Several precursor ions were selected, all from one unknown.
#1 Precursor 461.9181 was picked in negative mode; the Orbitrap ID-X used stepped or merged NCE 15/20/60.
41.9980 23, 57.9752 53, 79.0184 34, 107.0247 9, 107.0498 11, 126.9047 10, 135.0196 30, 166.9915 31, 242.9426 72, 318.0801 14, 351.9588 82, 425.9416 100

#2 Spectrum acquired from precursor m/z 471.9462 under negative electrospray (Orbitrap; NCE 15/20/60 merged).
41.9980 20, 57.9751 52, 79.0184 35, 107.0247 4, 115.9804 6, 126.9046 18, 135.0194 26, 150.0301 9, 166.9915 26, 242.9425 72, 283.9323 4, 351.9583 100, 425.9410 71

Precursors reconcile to 426.9487 from 461.9181 as [M+Cl]-; 426.9480 from 471.9462 as [M+HCOO]-.
Provide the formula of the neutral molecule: C14H10IN3O3S. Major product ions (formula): from the [M+Cl]- precursor, 425.9416 C14H9IN3O3S-, 166.9915 C6H3N2O2S-, 135.0196 C6H3N2O2-, 57.9752 CNS-, 41.9980 CNO-. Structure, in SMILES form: O=C(CSc1nnc(-c2ccco2)o1)Nc1ccc(I)cc1.
